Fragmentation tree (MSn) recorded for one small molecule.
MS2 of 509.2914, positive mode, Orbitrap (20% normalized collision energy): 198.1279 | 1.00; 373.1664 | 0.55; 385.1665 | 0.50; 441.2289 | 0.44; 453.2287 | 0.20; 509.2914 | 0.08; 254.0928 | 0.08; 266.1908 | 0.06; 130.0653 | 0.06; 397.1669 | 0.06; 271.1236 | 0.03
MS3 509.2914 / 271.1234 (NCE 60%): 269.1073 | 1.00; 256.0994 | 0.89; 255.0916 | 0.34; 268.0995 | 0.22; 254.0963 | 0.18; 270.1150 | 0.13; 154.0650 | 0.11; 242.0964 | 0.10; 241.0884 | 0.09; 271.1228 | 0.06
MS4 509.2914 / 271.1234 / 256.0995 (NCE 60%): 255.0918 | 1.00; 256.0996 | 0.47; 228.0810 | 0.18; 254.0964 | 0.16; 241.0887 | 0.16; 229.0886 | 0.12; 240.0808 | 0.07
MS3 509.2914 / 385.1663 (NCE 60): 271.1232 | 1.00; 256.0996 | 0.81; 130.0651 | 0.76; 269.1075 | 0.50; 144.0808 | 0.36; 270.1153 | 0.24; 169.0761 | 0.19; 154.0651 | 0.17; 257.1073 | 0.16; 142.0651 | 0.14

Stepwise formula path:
C32H37N4O2+, minus C13H22N2O2 gives C19H15N2+, minus CH3 gives C18H12N2+
{"adduct": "[M+H]+", "formula": "C32H36N4O2", "class": "Pyrroloindoles", "smiles": "C=CC(C)(C)C12CC3C(=O)N4C(CC5(C(C)(C)C=C)c6ccccc6NC45)C(=O)N3C1Nc1ccccc12", "name": "Amauromine"}
